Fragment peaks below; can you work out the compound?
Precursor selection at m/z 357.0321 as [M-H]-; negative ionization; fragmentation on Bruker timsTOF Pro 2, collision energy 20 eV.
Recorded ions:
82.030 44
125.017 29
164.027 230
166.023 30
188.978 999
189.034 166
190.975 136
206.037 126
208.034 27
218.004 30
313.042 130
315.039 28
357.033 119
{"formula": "C14H15ClN2O5S", "rdbe": "8", "name": "5-chloro-2-methyl-3-{methyl[(5-methyl-1,2-oxazol-3-yl)methyl]sulfamoyl}benzoic acid", "smiles": "Cc1cc(CN(C)S(=O)(=O)c2cc(Cl)cc(C(=O)O)c2C)no1"}
